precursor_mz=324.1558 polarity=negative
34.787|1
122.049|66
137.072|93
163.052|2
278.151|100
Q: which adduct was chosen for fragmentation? [M+HCOO]-
Anyone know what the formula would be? C14H21N3O3
Parent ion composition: C15H22N3O5-
2D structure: Cc1cc(=O)n(C)cc1NC(=O)NC(C)C1CCCO1
Annotated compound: 1-(1,4-dimethyl-6-oxo-1,6-dihydropyridin-3-yl)-3-[1-(oxolan-2-yl)ethyl]urea
Which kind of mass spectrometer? Bruker timsTOF Pro 2
Which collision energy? stepped 20/40/60 eV
Collision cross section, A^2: 181.3
